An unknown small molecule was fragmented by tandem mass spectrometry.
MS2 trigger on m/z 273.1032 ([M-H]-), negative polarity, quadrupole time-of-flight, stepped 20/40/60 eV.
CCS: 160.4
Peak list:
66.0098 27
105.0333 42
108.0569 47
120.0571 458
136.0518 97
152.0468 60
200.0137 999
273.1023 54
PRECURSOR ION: C10H17N4O3S-
FORMULA: C10H18N4O3S
RDBE: 4
SMILES: CCc1nnc(S(=O)(=O)CC(=O)N(CC)CC)[nH]1
